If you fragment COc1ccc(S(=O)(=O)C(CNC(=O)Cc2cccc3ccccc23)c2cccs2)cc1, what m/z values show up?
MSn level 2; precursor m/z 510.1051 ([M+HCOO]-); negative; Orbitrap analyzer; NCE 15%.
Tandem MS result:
ABUNDANT: [41.9980 [CNO-]	44.9976	184.0758 [C12H10NO-]	267.0143 [C12H11O3S2-]]
LESS ABUNDANT: [171.0114 [C7H7O3S-]]
LOW ABUNDANCE: [141.0703 [C11H9-]	464.0989 [C25H22NO4S2-]]
